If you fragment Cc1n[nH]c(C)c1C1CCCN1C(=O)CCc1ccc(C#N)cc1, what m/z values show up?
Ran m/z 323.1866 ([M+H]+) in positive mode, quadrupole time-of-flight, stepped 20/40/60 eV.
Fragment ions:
intense (above 30% of base peak)	70.066 323.188
moderate (5-30%)	103.055 130.066 149.108 227.118
faint (below 5%)	97.077 109.077
CCS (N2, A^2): 169.4
